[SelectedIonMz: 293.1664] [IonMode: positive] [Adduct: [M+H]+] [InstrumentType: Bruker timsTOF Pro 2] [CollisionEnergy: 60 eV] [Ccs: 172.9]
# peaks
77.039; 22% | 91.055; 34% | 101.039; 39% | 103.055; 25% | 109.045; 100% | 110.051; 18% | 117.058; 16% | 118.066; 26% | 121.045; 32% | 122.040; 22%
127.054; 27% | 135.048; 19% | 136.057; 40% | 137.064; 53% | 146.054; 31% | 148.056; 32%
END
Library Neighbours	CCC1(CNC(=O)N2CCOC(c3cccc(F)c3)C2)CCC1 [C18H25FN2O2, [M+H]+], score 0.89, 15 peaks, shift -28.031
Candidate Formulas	C18H25ClO (-0.9 ppm), C16H21FN2O2 (+1.4 ppm), C11H22ClFN6 (+4.4 ppm), C19H20N2O (+5.3 ppm), C14H20F4N2 (+9.8 ppm); 14 CHNOPSFCl formulas within 10 ppm
Formula	C16H21FN2O2
Precursor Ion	C16H22FN2O2+
Fragments	137.064 C8H8FN+; 136.057 C8H7FN+; 109.045 C7H6F+
Rdbe	7
Smiles	O=C(NC1CCCC1)N1CCOC(c2ccc(F)cc2)C1
